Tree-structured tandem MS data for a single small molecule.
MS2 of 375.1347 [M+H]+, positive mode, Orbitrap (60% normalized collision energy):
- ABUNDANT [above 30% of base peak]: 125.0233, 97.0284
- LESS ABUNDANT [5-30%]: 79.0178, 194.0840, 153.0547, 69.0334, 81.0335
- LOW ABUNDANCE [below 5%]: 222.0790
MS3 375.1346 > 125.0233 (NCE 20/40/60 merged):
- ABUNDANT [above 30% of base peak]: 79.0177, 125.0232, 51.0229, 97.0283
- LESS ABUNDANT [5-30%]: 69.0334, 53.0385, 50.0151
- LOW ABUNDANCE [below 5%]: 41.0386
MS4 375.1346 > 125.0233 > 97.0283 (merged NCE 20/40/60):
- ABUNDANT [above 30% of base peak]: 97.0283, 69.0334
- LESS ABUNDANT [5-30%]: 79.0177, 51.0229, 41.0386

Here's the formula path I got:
C22H19N2O4+ -(C16H14N2O)-> C6H5O3+ -(CO)-> C5H5O2+
Formula: C22H18N2O4
Smiles: CCOC(=O)c1ccc(COc2ccc(-c3cnc4ccccc4n3)cc2)o1
Name: ethyl 5-{[4-(2-quinoxalinyl)phenoxy]methyl}-2-furoate
